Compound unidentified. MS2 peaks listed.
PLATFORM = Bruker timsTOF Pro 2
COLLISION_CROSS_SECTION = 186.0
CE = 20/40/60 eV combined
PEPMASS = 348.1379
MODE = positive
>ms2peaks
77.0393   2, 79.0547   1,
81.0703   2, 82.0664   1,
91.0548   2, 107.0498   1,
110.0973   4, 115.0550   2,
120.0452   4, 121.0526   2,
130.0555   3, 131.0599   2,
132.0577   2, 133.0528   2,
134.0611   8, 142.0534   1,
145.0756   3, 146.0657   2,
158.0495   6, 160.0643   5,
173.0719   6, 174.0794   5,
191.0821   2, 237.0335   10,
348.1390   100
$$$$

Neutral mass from [M+H]+: 348.1379 - 1.0073 = 347.1306 Da.
Accurate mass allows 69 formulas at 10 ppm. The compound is C17H21N3O3S (+0.8 ppm, 9 rings plus double bonds).
The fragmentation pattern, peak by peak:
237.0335 C10H9N2O3S+, loss of C7H13N
174.0794 C10H10N2O+, loss of C7H12NO2S
173.0719 C10H9N2O+, loss of C7H13NO2S
160.0643 C9H8N2O+, loss of C8H14NO2S
110.0973 C7H12N+, loss of C10H10N2O3S
All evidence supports C17H21N3O3S with the connectivity COc1ccccc1-n1cc(S(=O)(=O)N2CCC3(CCC3)C2)cn1.
Positional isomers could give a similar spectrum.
